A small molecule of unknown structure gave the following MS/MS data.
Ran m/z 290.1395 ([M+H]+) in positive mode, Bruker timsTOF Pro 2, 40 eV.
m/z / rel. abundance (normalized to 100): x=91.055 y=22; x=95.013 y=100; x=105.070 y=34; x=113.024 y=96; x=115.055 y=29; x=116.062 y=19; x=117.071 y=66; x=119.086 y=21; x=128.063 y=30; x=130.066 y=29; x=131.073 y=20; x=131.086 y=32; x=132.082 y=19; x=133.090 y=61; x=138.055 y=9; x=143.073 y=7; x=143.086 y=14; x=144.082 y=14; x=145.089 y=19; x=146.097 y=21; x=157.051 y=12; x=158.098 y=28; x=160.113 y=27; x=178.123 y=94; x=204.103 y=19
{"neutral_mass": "289.1314", "precursor_ion": "C16H20NO4+", "fragments": "178.123 C11H16NO+, 133.090 C9H11N+, 131.086 C10H11+, 128.063 C10H8+, 117.071 C9H9+, 113.024 C5H5O3+, 105.070 C8H9+, 95.013 C5H3O2+", "formula": "C16H19NO4", "rdbe": "8", "groups": "carboxylic acid; amide; benzene ring; morpholine", "smiles": "Cc1ccccc1C1CN(C(=O)C2(C(=O)O)CC2)CCO1"}
